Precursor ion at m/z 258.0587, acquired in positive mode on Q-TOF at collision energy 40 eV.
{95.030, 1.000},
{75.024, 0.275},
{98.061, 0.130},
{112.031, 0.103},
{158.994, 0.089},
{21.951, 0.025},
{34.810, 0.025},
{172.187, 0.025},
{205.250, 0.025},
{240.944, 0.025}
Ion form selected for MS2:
[M+H-CH3OH]+
Identify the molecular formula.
C12H16FNO4S
What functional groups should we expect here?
methoxy, sulfonamide, benzene ring, pyrrolidine, aryl fluoride
Best-matching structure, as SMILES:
COC1CN(S(=O)(=O)c2ccccc2F)CC1OC
